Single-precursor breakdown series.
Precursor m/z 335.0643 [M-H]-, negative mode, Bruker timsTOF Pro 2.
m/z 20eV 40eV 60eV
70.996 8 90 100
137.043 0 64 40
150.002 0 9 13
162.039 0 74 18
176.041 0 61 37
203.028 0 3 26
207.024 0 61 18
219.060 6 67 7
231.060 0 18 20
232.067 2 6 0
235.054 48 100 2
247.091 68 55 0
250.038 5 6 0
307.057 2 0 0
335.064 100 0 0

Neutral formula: C14H16N4O2S2. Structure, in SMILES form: CNC(=O)c1c(NC(=O)c2snnc2C)sc2c1CCCC2.
